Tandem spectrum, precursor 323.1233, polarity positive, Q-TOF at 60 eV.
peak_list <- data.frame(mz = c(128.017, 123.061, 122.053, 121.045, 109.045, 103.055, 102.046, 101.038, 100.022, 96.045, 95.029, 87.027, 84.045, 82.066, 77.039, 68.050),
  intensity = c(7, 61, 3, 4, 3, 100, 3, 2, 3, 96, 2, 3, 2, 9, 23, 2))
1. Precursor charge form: [M+H]+
2. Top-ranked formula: C16H19FN2O2S
3. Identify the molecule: N-[2-(4-fluorophenyl)ethyl]-2-{[(3-methyl-1,2-oxazol-5-yl)methyl]sulfanyl}propanamide
4. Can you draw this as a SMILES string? Cc1cc(CSC(C)C(=O)NCCc2ccc(F)cc2)on1
